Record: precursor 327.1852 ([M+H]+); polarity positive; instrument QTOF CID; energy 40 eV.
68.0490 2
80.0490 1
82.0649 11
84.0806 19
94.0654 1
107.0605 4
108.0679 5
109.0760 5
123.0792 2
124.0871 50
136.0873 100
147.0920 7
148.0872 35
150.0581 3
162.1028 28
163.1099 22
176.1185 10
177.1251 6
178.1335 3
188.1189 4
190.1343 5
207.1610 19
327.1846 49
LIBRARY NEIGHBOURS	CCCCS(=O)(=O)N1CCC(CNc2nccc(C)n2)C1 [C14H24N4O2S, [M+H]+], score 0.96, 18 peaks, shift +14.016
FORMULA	C15H26N4O2S
GROUPS	sulfonamide, pyrrolidine, pyrimidine
SMILES	CCCCS(=O)(=O)N1CCC(CNc2ncc(C)c(C)n2)C1
